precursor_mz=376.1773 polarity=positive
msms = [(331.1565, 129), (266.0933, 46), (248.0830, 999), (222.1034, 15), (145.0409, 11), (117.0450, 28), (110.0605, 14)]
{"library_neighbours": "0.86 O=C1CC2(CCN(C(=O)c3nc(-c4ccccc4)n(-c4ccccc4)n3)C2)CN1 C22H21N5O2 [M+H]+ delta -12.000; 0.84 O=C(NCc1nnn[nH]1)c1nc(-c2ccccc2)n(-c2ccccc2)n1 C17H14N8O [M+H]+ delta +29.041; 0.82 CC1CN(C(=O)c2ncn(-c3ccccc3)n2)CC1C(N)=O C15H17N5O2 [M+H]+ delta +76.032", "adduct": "[M+H]+", "candidate_formulas": "C21H21N5O2 (+1.3 ppm), C17H29NO6S (-4.1 ppm), C13H26ClN9S (-5.4 ppm), C15H29ClF3N3S (-6.0 ppm), C18H22F5N3 (-9.0 ppm); 70 CHNOPSFCl formulas within 10 ppm", "formula": "C21H21N5O2", "precursor_ion": "C21H22N5O2+", "fragments": "331.1565 C20H19N4O+, 266.0933 C15H12N3O2+, 248.0830 C15H10N3O+", "groups": "amide; benzene ring; piperidine", "smiles": "NC(=O)C1CCCCN1C(=O)c1nc(-c2ccccc2)n(-c2ccccc2)n1", "name": "1-(1,5-diphenyl-1H-1,2,4-triazole-3-carbonyl)piperidine-2-carboxamide", "instrument": "Bruker timsTOF Pro 2", "collision_energy": "40 eV", "ccs": "193.1"}
